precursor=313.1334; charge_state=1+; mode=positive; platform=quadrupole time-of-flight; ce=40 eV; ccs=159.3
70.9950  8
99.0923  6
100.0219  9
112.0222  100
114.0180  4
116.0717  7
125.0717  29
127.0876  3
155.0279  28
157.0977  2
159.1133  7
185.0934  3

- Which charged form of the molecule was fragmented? [M+H]+
- Which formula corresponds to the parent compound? C13H20N4O3S
- Canonical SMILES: COCC(=O)N1CCN(C(=O)NCc2cnc(C)s2)CC1
